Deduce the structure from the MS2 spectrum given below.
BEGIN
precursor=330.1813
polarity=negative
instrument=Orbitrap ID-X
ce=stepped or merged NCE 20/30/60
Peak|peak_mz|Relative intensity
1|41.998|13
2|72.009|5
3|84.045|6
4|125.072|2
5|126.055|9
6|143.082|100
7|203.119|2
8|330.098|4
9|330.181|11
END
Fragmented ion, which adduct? [M-H]-. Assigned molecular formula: C18H25N3O3. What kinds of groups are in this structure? amide; urea; benzene ring. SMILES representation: Cc1ccc2c(c1)C(NC(=O)NCC1CCC(C(N)=O)O1)C(C)C2.
